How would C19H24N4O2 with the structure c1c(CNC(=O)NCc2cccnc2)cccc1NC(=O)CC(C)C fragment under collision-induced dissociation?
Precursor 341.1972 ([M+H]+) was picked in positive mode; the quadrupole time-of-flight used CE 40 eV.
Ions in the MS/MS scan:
135.056[100] <C7H7N2O+>; 92.050[92] <C6H6N+>; 106.066[91] <C7H8N+>; 109.077[66] <C6H9N2+>; 190.123[28] <C12H16NO+>; 257.141[28] <C14H17N4O+>; 108.081[16] <C7H10N+>; 134.061[9] <C8H8NO+>; 215.118[6] <C13H15N2O+>; 83.050[6] <C5H7O+>; 197.108[6]; 80.050[6] <C5H6N+>; 240.113[4] <C14H14N3O+>; 323.187[4] <C19H23N4O+>; 148.112[3] <C10H14N+>; 164.082[3] <C8H10N3O+>; 79.055[3] <C6H7+>; 94.065[2] <C6H8N+>; 149.071[2] <C8H9N2O+>; 91.055[2] <C7H7+>
CCS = 180.8
